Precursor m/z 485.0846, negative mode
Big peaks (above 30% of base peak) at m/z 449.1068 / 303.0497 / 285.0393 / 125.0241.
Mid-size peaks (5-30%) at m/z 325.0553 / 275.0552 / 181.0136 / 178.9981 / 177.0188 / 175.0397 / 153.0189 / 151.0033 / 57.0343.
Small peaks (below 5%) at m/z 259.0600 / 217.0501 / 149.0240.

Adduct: [M+Cl]-
Formula: C21H22O11
Fragments: 449.1068 C21H21O11-, 181.0136 C8H5O5-, 178.9981 C8H3O5-, 177.0188 C9H5O4-, 153.0189 C7H5O4-, 151.0033 C7H3O4-, 125.0241 C6H5O3-, 57.0343 C3H5O-
Class: Flavonoids / Flavonoid glycosides
Name: Taxifolin 7-O-rhamnoside
Smiles: CC1OC(Oc2cc(O)c3c(c2)OC(c2ccc(O)c(O)c2)C(O)C3=O)C(O)C(O)C1O
Instrument: Orbitrap ID-X, MSn scans merged into one pseudo-MS2
Collision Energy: merged NCE 15/20/40/60
